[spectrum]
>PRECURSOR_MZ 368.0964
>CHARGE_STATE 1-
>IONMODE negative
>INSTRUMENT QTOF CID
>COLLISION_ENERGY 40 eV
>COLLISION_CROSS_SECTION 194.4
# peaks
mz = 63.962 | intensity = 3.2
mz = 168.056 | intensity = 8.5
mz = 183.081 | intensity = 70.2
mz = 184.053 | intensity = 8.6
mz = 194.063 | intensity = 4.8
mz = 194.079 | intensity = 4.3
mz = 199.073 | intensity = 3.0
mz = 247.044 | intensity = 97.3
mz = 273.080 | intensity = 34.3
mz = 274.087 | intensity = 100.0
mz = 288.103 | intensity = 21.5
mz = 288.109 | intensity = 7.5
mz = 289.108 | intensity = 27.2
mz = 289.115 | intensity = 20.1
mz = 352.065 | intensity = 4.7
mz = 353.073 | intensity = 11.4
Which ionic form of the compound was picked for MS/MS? [M-H]-
So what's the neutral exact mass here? 369.1035
Determine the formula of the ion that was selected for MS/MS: C20H18NO4S-
Assigned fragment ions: 353.073 C19H15NO4S-, 352.065 C19H14NO4S-, 247.044 C13H11O3S-, 183.081 C13H11O-, 63.962 O2S-
Suggest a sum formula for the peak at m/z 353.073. C19H15NO4S-
Annotated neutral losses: CH3 (a methyl radical) to 353.073
What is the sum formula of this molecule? C20H19NO4S
In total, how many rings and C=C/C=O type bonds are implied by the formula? 12
Substructures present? methoxy; aniline nitrogen; sulfonamide; benzene ring
Candidate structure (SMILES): COc1ccc(-c2ccc(S(=O)(=O)Nc3ccccc3OC)cc2)cc1
Any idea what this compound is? 4'-methoxy-N-(2-methoxyphenyl)-[1,1'-biphenyl]-4-sulfonamide
